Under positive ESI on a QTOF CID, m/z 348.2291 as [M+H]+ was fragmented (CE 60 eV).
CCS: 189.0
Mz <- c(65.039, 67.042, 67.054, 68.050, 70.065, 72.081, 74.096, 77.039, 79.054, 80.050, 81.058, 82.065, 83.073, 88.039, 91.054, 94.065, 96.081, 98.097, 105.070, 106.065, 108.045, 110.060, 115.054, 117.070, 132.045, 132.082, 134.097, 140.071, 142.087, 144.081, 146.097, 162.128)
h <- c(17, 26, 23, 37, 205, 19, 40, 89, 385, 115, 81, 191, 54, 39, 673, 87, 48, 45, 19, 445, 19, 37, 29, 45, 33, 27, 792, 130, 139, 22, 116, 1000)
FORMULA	C19H29N3O3
FRAGMENTS	162.128 C11H16N+; 134.097 C9H12N+; 106.065 C7H8N+; 91.054 C7H7+; 79.054 C6H7+
SMILES	CCN(CC)C(C(=O)NC1CCN(C(=O)OC)CC1)c1ccccc1
